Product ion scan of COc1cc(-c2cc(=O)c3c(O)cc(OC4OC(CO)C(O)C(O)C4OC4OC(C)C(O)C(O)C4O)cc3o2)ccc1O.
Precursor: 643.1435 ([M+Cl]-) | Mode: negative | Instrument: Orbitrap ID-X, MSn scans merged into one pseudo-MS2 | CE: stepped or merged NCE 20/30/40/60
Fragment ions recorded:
ABUNDANT: 284.0312,299.0546 | LESS ABUNDANT: 63.0239,107.0138
